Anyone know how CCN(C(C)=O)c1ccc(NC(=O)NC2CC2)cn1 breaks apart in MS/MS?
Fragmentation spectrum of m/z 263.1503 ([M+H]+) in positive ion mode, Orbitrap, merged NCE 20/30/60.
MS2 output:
<mz>42.0337 43.0177 58.0650 70.0650 81.0445 109.0632 135.0426 136.0504 137.0344 138.1026 162.0662 164.0818 206.0924 221.1398 263.1500</mz>
<height>32 4 25 58 2 8 12 81 6 4 4 86 100 18 90</height>
